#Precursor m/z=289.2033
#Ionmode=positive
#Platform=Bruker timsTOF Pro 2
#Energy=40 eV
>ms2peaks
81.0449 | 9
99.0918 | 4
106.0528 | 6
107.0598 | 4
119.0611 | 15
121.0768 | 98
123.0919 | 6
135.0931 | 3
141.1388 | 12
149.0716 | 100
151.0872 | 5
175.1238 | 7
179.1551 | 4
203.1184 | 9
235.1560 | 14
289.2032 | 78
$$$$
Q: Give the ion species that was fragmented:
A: [M+H]+
Q: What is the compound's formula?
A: C16H24N4O
Q: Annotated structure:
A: O=C(C1CCCc2nccn21)N1CCN(CC2CC2)CC1
